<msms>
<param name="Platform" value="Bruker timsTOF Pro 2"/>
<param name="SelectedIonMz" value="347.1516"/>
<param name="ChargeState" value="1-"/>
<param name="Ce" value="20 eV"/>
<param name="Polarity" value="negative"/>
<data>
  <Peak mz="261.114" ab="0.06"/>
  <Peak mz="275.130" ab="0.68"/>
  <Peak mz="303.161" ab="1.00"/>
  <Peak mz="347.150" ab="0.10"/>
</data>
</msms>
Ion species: [M-H]-. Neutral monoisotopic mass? 348.1586. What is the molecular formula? C20H20N4O2. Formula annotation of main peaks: 303.161 C19H19N4-, 275.130 C17H15N4-, 261.114 C16H13N4-. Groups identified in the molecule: carboxylic acid; benzene ring; pyrazole; pyrimidine. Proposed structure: CC(C)c1nc(C=Cc2cnn(Cc3ccccc3)c2)ncc1C(=O)O.
